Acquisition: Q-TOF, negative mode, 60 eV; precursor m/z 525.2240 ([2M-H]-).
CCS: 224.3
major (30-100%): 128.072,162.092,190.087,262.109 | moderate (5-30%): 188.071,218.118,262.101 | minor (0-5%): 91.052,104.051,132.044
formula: C14H17NO4
fragments: 262.109 C14H16NO4-; 218.118 C13H16NO2-; 190.087 C11H12NO2-; 188.071 C11H10NO2-; 162.092 C10H12NO-; 128.072 C6H10NO2-; 104.051 C7H6N-
groups: carboxylic acid; amide; benzene ring
smiles: c1(CNC(=O)C2CC2OCC)cccc(C(=O)O)c1
